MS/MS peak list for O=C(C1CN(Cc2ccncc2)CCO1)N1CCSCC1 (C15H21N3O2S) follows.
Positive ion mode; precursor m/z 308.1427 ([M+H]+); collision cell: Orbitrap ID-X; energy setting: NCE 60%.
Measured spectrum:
(65.0382,5)
(70.0647,7)
(80.0490,62)
(85.0518,7)
(92.0491,100)
(93.0569,9)
(98.0596,8)
(100.0753,14)
(104.0524,16)
(106.0648,20)
(107.0600,9)
(116.0525,10)
(130.0318,7)
(133.0757,11)
(147.0914,18)
(177.1022,70)
